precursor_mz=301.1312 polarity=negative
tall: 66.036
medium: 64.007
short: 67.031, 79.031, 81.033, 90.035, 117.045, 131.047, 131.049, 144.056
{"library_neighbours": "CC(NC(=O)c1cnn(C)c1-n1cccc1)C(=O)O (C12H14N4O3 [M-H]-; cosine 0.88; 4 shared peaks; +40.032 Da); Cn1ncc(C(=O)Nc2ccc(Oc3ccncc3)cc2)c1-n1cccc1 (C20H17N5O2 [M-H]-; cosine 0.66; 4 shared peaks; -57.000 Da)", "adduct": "[M-H]-", "formula": "C15H18N4O3", "fragments": "90.035 C6H4N-; 81.033 C5H5O-; 66.036 C4H4N-", "rdbe": "9", "smiles": "Cn1ncc(C(=O)NC2CCC(C(=O)O)C2)c1-n1cccc1", "instrument": "Bruker timsTOF Pro 2", "collision_energy": "60 eV", "ccs": "173.6"}
